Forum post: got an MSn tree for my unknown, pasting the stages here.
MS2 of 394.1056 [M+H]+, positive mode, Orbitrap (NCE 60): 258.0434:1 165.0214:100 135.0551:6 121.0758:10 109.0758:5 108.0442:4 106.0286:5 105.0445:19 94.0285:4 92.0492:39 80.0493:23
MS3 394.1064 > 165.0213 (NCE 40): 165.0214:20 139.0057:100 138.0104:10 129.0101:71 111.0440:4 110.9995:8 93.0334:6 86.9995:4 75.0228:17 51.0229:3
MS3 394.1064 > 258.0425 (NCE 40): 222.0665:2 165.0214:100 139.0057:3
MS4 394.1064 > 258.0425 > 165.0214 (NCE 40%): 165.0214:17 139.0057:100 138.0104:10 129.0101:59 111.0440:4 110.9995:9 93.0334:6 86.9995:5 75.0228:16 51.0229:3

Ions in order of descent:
C20H17ClN5O2+ -(C12H11N3O2)-> C8H6ClN2+
C20H17ClN5O2+ -(C7H8N2O)-> C13H9ClN3O+ -(C5H3NO)-> C8H6ClN2+
Question: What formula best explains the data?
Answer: C20H16ClN5O2
Question: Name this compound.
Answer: 1-{[5-(4-CHLOROPHENYL)-1,2,4-OXADIAZOL-3-YL]METHYL}-N-[(PYRIDIN-3-YL)METHYL]-1H-PYRROLE-2-CARBOXAMIDE
Question: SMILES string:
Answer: O=C(NCc1cccnc1)c1cccn1Cc1noc(-c2ccc(Cl)cc2)n1
